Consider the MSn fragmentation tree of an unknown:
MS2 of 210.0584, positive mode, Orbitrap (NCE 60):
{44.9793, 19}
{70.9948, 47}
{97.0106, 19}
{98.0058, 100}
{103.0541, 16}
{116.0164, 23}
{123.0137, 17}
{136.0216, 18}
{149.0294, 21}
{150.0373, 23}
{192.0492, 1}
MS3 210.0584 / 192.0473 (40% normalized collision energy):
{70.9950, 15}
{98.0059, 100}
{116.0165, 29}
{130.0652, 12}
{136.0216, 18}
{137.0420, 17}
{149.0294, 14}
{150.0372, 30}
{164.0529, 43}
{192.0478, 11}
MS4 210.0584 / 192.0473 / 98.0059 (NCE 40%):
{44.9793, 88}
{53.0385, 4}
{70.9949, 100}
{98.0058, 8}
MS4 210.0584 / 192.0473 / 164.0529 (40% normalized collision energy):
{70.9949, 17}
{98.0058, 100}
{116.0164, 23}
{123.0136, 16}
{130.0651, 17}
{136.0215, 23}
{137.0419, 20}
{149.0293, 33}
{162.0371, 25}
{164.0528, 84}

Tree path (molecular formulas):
C10H12NO2S+, minus H2O gives C10H10NOS+, minus C6H6O gives C4H4NS+
C10H12NO2S+, minus H2O gives C10H10NOS+, minus CO gives C9H10NS+
adduct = [M+H]+
formula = C10H11NO2S
smiles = OC(=O)C1C2CCC1(c1cscn1)C2
